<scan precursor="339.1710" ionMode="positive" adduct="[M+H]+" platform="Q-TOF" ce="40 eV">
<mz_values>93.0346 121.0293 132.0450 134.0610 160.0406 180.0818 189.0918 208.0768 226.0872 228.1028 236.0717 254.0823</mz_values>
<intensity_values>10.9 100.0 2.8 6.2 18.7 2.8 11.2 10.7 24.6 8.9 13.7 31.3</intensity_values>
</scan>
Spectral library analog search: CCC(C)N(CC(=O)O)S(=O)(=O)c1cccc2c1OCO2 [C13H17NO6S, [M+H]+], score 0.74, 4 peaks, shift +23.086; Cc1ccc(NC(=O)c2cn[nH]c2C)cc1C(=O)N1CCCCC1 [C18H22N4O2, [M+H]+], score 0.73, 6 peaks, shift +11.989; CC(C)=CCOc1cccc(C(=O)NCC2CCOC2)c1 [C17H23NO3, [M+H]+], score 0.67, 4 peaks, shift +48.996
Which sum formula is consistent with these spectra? C20H22N2O3
Parent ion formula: C20H23N2O3+
Candidate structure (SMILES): Cc1c(NC(=O)c2cccc(OC3CCCC3)c2)cccc1C(N)=O
